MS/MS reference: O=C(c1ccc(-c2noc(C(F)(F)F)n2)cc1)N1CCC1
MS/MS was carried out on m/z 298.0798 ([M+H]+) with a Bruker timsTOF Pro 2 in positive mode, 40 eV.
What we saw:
90.035:5.7%,
116.038:8.3%,
118.030:2.4%,
135.036:2.3%,
144.033:17.5%,
158.022:2.3%,
163.031:6.8%,
165.027:4.5%,
185.033:3.0%,
193.022:5.8%,
213.028:6.7%,
241.023:100.0%
Collision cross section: 166.3
